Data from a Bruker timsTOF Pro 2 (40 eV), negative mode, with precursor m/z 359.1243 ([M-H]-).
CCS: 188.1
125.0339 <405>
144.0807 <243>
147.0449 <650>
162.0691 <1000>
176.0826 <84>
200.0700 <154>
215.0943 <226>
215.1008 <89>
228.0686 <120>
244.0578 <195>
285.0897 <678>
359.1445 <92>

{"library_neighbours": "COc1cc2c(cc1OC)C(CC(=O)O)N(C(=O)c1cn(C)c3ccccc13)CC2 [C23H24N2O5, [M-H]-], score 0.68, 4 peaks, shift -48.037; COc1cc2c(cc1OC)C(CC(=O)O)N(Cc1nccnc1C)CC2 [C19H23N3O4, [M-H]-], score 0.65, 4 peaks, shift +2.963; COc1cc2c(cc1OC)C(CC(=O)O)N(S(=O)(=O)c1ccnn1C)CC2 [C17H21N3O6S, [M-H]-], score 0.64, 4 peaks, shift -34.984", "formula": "C18H20N2O6", "fragments": "285.0897 C15H13N2O4-; 162.0691 C10H10O2-; 147.0449 C9H7O2-", "groups": "carboxylic acid, amide, methoxy, benzene ring", "smiles": "COc1cc2c(cc1OC)C(CC(=O)O)N(C(=O)c1cc(C)no1)CC2", "name": "2-[6,7-dimethoxy-2-(3-methyl-1,2-oxazole-5-carbonyl)-1,2,3,4-tetrahydroisoquinolin-1-yl]acetic acid"}
